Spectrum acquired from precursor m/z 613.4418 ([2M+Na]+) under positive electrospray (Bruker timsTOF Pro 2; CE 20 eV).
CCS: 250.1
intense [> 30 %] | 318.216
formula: C16H29N3O2
precursor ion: C32H58N6NaO4+
